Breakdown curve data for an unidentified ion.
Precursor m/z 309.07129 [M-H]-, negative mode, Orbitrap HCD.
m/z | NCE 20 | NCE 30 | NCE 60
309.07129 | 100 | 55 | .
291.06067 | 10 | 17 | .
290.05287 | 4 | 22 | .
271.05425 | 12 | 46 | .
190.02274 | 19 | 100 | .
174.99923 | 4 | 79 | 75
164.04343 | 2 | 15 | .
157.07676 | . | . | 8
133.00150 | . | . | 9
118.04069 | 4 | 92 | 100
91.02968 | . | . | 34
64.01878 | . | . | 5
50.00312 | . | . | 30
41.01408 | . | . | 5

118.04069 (C6H4N3-) becomes the base peak at high energy, while 309.07129 (C12H8F3N6O-) holds that role at low energy.
{"fragments": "291.06067 C12H6F3N6-; 271.05425 C12H5F2N6-; 164.04343 C5H5F3N3-; 118.04069 C6H4N3-", "formula": "C12H9F3N6O", "smiles": "n1cn2cc(C(=O)Nc3cn(C)nc3C(F)(F)F)ccc2n1"}
